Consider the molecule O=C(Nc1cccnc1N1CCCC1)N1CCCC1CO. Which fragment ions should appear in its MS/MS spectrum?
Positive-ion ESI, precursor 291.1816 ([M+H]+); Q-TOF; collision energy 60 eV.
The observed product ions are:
| m/z | rel. int. |
|---|---|
| 148.051 | 999 |
| 120.056 | 833 |
| 136.051 | 275 |
| 119.024 | 217 |
| 188.082 | 208 |
| 91.029 | 158 |
| 93.045 | 81 |
| 190.099 | 57 |
| 160.051 | 29 |
| 160.088 | 25 |
| 173.060 | 24 |
| 122.072 | 24 |
